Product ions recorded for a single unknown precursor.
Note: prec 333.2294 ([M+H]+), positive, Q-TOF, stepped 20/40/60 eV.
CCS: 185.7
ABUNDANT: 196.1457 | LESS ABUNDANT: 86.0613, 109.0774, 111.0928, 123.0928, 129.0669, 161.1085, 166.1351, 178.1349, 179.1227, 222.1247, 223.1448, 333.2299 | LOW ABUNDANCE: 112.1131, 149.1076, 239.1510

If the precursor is [M+H]+, then M = 333.2294 - 1.0073 = 332.2221 Da.
Formula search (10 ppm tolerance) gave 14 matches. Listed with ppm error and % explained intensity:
C11H28N10S +0.6 ppm, 78%
C16H33N2O3P -2.3 ppm, 85%
C18H28N4O2 +2.7 ppm, 97%
C13H29ClN8 +5.3 ppm, 79%
C11H25FN10O +7.3 ppm, 94%
Candidate C18H28N4O2 preferred (+2.7 ppm, RDBE 7); candidates such as C11H25FN10O achieve the same coverage only with more heteroatom kinds.
Taking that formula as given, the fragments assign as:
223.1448 C12H19N2O2+, loss of C6H10N2
196.1457 C10H18N3O+, loss of C8H11NO
178.1349 C10H16N3+, loss of C8H13NO2
166.1351 C9H16N3+, loss of C9H13NO2
123.0928 C7H11N2+, loss of C11H18N2O2
Verdict: 3-({[1,1'-bi(cyclopropane)]-1-yl}methyl)-1-[(2R,3S)-2-(1,3,5-trimethyl-1H-pyrazol-4-yl)oxolan-3-yl]urea, formula C18H28N4O2, SMILES Cc1nn(C)c(C)c1C1OCCC1NC(=O)NCC1(C2CC2)CC1.
